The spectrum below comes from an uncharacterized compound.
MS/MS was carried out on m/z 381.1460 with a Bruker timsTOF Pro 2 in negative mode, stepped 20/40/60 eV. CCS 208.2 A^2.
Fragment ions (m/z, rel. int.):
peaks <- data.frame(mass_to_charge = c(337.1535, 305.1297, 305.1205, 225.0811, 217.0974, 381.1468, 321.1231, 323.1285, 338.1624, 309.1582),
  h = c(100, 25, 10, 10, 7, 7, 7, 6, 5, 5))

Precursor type [M-H]-; M(neutral) = 381.1460 + 1.0073 = 382.1533 Da.
Of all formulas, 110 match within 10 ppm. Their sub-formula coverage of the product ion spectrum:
C14H22N8O3S -0.7 ppm, 97%
C21H22N2O5 +1.1 ppm, 97%
C11H20F2N8O5 +2.1 ppm, 97%
Tie-break: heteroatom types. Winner C21H22N2O5 (+1.1 ppm, RDBE 12); runner-up C14H22N8O3S needs more element kinds.
Assigned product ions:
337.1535 C20H21N2O3-, loss of carbon dioxide (CO2)
321.1231 C19H17N2O3-, loss of acetic acid (C2H4O2)
309.1582 C19H21N2O2-, loss of C2O3
305.1297 C19H17N2O2-, loss of C2H4O3
217.0974 C12H13N2O2-, loss of C9H8O3
Rough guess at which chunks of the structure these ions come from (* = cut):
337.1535 *Cc1cccc(C(=O)Nc2cc(C(=O)N3CCCC3)ccc2OC)c1
321.1231 *c1cccc(C(=O)Nc2cc(C(=O)N3CCCC3)ccc2OC)c1
309.1582 *Cc1cccc(C(=O)Nc2cc(C(=O)N3CCCC3)ccc2*)c1
305.1297 *Cc1cccc(C(=O)Nc2cc(C(=O)N3CCCC3)ccc2*)c1
Taken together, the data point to COc1ccc(C(=O)N2CCCC2)cc1NC(=O)c1cccc(CC(=O)O)c1 (C21H22N2O5).
